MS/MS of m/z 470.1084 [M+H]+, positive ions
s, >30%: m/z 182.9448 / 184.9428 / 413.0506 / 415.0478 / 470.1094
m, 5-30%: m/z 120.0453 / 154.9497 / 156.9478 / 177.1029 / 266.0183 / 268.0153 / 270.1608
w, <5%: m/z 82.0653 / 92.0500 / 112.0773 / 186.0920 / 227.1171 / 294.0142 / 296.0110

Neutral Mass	469.1001
Formula	C23H24BrN3O3
Fragments	413.0506 C20H18BrN2O3+, 182.9448 C7H4BrO+, 120.0453 C7H6NO+
Groups	amide; benzene ring; piperidine; aryl bromide
Smiles	O=C(NC1CC1)c1cccc(NC(=O)C2CCN(C(=O)c3ccc(Br)cc3)CC2)c1
Instrument	Bruker timsTOF Pro 2
Collision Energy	20/40/60 eV combined
Ccs	199.8
